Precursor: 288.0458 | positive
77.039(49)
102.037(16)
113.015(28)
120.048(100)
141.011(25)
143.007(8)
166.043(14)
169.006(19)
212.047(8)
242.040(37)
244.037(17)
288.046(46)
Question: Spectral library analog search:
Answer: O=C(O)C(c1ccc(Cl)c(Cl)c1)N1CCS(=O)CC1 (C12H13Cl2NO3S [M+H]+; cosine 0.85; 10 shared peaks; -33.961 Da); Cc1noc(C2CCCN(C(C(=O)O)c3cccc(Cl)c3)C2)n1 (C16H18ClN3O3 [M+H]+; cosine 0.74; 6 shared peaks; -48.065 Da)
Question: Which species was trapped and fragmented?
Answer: [M+H]+
Question: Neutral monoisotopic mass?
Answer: 287.0383
Question: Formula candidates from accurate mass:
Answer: C9H8F2N5O2P (+0.5 ppm), C7H11F2N3O5S (-0.8 ppm), C12H14ClNO3S (+0.8 ppm), C10H13ClF3NOS (+9.3 ppm), C16H5F4N (+9.4 ppm); 47 CHNOPSFCl formulas within 10 ppm
Question: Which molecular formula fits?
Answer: C12H14ClNO3S
Question: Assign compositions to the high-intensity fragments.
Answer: 242.040 C11H13ClNOS+; 169.006 C8H6ClO2+; 166.043 C9H9ClN+; 141.011 C7H6ClO+; 120.048 C4H10NOS+; 113.015 C6H6Cl+; 102.037 C4H8NS+; 77.039 C6H5+
Question: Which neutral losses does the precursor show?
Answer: CH2O2 (formic acid (or H2O + CO)) to 242.040
Question: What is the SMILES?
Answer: O=C(O)C(c1cccc(Cl)c1)N1CCS(=O)CC1
Question: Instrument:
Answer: Bruker timsTOF Pro 2
Question: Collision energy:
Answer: stepped 20/40/60 eV
Question: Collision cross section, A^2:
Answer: 164.3
